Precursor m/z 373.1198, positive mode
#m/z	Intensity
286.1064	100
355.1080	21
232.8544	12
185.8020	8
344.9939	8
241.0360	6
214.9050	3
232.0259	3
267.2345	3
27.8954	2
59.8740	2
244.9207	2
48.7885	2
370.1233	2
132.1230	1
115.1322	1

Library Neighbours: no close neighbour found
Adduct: [M+H]+
Formula: C19H17FN2O5
Fragments: 355.1080 C19H16FN2O4+
Name: 5-{[(7-fluoro-2-oxo-1,2,3,4-tetrahydroquinolin-4-yl)formamido]methyl}-2-methoxybenzoic acid
Smiles: COc1ccc(CNC(=O)C2CC(=O)Nc3cc(F)ccc32)cc1C(=O)O
Instrument: Bruker timsTOF Pro 2
Collision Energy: 40 eV
Ccs: 197.6
